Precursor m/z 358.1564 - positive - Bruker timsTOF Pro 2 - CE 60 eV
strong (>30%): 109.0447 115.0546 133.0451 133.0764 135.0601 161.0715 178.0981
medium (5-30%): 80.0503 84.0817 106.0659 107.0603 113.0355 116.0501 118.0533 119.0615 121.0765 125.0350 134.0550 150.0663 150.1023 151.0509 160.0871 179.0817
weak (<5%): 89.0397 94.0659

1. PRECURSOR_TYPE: [M+H]+
2. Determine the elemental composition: C19H20FN3O3
3. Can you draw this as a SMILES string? O=C(O)c1cn[nH]c1C1CCCCN1C(=O)CC=Cc1ccc(F)cc1
